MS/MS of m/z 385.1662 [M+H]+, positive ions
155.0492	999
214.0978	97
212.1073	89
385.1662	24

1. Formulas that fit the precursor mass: C23H20N4O2 (+0.8 ppm), C11H23F2N8O3P (-2.5 ppm), C14H26ClFN4O5 (+3.5 ppm); 52 CHNOPSFCl formulas within 5 ppm
2. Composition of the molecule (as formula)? C23H20N4O2
3. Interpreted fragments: 214.0978 C12H12N3O+; 212.1073 C14H14NO+; 155.0492 C11H7O+
4. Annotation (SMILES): O=C(NCCCn1nc(-c2ccncc2)ccc1=O)c1ccc2ccccc2c1
5. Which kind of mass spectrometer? Orbitrap ID-X
6. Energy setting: NCE 30%
